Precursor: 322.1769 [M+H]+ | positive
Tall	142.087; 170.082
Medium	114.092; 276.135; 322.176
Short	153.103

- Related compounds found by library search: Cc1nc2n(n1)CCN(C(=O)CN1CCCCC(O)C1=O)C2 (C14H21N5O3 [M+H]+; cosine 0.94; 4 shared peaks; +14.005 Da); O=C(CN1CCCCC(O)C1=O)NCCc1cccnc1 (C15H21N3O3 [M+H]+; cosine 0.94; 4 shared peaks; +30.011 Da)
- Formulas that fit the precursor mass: C16H23N3O4 (+2.4 ppm), C19H22F3N (-2.5 ppm), C13H27N3O4S (-8.1 ppm); 25 CHNOPSFCl formulas within 10 ppm
- Determine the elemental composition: C16H23N3O4
- Precursor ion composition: C16H24N3O4+
- Assign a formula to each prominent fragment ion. 276.135 C14H18N3O3+; 170.082 C8H12NO3+; 153.103 C8H13N2O+; 142.087 C7H12NO2+; 114.092 C6H12NO+
- What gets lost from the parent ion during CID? C2H6O (ethanol) to 276.135
- rdbe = 7
- Structure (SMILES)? CCOc1ncc(C)cc1NC(=O)CN1CCCCC(O)C1=O
- Instrument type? Bruker timsTOF Pro 2
- Collision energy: 20 eV
- Collision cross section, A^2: 177.3
